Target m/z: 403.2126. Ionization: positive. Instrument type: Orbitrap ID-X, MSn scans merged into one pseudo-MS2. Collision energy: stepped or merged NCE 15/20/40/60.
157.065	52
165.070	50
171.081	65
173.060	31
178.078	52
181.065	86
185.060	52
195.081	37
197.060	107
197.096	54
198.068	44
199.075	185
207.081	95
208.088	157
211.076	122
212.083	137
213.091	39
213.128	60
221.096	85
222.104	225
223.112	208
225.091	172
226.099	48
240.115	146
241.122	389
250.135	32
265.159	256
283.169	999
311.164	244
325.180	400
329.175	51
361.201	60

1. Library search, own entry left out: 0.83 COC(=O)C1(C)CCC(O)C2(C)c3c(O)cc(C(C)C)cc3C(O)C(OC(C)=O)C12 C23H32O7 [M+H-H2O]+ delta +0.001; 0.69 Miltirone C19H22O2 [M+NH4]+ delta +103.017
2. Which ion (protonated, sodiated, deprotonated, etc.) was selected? [M+H-H2O]+
3. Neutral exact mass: 420.2148
4. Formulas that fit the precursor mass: C23H32O7 (+2.6 ppm), C18H34Cl2N6O (-2.9 ppm), C21H29FN4O4 (-3.3 ppm), C13H31ClF2N8O3 (-4.0 ppm), C21H35ClF2N2S (-4.4 ppm); 50 CHNOPSFCl formulas within 5 ppm
5. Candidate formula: C23H32O7
6. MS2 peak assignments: 325.180 C21H25O3+, 311.164 C20H23O3+, 283.169 C19H23O2+, 265.159 C19H21O+, 241.122 C16H17O2+
7. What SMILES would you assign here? COC(=O)C1(C)CCC(O)C2(C)c3cc(O)c(C(C)C)cc3C(O)C(OC(C)=O)C12
